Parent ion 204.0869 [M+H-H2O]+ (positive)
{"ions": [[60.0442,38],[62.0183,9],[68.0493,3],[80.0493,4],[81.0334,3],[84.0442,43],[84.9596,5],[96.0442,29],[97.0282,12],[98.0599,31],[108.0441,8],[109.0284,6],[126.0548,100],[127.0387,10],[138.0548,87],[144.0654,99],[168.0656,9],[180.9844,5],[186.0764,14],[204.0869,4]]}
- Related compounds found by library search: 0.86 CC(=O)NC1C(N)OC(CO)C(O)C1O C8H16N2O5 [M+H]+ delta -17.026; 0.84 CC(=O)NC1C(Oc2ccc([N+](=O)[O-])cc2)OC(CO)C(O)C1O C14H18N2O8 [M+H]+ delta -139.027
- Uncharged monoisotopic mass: 221.0899
- Formula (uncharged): C8H15NO6
- Looking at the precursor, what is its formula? C8H14NO5+
- Identify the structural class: Organic oxygen compounds > Organooxygen compounds > Carbohydrates and carbohydrate conjugates
- Biosynthetic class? Carbohydrates > Aminosugars and aminoglycosides
- What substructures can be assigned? amide, alcohol
- Identify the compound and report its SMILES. CC(=O)NC1C(O)OC(CO)C(O)C1O
- What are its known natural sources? Homo sapiens, Escherichia coli, Caenorhabditis elegans
- Which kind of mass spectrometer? Orbitrap ID-X
- Which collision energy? 20% (normalized)
